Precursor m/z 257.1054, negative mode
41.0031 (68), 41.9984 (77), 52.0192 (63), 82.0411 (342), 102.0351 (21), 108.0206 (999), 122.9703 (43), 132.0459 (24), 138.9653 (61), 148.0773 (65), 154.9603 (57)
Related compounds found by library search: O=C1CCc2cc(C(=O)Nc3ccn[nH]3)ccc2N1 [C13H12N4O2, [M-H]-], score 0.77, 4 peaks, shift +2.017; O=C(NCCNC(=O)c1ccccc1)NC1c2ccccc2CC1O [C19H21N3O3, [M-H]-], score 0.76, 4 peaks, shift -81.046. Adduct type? [M-H]-. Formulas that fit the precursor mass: C7H20Cl2N6 (+0.1 ppm), C13H14N4O2 (+3.9 ppm), C9H19FO7 (+4.6 ppm), C7H16F2N4O4 (-5.0 ppm); 8 CHNOPSFCl formulas within 5 ppm. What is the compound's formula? C13H14N4O2. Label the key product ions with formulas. 148.0773 C9H10NO-, 108.0206 C4H2N3O-, 82.0411 C3H4N3-, 52.0192 C3H2N-, 41.9984 CNO-, 41.0031 C2HO-. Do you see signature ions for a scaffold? 41.9984 = cyanate. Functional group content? amide, benzene ring, pyrazole. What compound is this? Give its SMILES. CC(=O)NC(C(=O)Nc1ccn[nH]1)c1ccccc1. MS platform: Orbitrap ID-X. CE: 60% (normalized).
